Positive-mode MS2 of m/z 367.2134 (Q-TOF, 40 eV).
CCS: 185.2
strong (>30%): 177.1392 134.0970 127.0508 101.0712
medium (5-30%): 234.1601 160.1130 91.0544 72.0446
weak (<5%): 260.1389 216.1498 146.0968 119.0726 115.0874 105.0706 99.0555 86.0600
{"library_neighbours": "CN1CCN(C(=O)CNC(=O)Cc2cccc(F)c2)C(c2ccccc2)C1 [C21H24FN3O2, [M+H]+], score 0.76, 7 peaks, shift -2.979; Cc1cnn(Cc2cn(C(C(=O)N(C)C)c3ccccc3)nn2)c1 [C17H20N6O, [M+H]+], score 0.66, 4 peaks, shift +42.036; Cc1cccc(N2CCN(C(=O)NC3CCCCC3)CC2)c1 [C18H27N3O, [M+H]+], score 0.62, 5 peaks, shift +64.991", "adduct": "[M+H]+", "neutral_mass": "366.2056", "formula": "C21H26N4O2", "fragments": "177.1392 C11H17N2+, 134.0970 C9H12N+, 127.0508 C5H7N2O2+, 101.0712 C4H9N2O+, 72.0446 C3H6NO+", "smiles": "CN1CCN(C(=O)CNC(=O)NCc2ccccc2)C(c2ccccc2)C1"}
